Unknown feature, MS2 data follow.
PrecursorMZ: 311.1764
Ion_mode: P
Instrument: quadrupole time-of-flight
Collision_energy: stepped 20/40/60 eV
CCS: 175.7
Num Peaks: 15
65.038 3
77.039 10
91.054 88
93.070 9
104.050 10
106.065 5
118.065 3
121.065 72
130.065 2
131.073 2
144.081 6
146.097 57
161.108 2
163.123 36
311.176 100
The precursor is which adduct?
[M+H]+
Q: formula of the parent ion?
C19H23N2O2+
So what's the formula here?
C19H22N2O2
Determine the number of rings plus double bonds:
10
Please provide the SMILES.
COc1ccccc1CC(=O)NC1CCN(c2ccccc2)C1
